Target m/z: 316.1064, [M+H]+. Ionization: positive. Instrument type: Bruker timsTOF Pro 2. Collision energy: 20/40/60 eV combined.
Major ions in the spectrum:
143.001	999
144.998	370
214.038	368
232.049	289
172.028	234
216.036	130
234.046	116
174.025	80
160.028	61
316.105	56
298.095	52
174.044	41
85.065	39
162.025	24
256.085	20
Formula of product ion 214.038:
C8H9ClN3O2+
What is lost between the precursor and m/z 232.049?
C5H8O
Which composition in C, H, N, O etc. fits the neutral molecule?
C13H18ClN3O4
Equivalents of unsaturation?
6
Structure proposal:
Cn1cc(Cl)c(C(=O)N(CCC(=O)O)C2CCOCC2)n1
Best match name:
3-[1-(4-chloro-1-methyl-1H-pyrazol-3-yl)-N-(oxan-4-yl)formamido]propanoic acid
